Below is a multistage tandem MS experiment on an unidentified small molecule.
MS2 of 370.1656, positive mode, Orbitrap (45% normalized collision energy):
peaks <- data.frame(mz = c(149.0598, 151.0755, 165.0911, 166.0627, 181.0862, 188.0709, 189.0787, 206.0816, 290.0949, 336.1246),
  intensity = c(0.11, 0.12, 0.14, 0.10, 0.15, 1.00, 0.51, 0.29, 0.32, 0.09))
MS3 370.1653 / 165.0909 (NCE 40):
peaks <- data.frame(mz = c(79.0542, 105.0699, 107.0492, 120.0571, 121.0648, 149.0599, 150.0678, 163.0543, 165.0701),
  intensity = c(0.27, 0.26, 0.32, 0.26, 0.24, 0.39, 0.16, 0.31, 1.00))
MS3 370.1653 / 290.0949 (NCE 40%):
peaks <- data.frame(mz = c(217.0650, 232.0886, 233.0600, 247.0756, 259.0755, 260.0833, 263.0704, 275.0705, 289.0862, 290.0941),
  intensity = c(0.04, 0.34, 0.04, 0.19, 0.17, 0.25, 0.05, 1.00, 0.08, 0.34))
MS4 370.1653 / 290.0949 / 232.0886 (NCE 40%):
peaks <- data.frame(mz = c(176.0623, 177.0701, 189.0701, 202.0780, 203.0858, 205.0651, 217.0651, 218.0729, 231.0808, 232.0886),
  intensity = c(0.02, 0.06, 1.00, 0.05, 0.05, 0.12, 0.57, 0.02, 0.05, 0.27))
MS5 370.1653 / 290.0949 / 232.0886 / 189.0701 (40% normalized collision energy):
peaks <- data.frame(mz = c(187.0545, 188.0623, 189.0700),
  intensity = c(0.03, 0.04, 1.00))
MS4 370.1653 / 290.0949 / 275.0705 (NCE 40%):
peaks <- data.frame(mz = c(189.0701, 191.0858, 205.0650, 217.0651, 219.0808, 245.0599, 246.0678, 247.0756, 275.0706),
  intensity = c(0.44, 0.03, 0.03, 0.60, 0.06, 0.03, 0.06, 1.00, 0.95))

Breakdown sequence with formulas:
C21H24NO5+, minus C2H10NO2 gives C19H14O3+, minus C2H2O2 gives C17H12O+, minus C2H3O gives C15H9+
C21H24NO5+, minus C2H10NO2 gives C19H14O3+, minus CH3 gives C18H11O3+
Question: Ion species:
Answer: [M+H]+
Question: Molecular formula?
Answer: C21H23NO5
Question: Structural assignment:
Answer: COc1ccc2c(c1OC)CN(C)CCc1cc3c(cc1C(=O)C2)OCO3
Question: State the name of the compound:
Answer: Allocryptopine
Question: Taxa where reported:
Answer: Glaucium corniculatum, Eschscholzia californica, Corydalis yanhusuo, Chelidonium majus, among others
